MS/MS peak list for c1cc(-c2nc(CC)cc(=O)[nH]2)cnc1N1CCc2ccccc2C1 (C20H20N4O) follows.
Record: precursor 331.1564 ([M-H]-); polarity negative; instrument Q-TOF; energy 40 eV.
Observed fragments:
227.094 100% / 331.158 69% / 213.078 32% / 316.134 10% / 186.066 6% / 199.075 6% / 200.084 5% / 212.070 4%
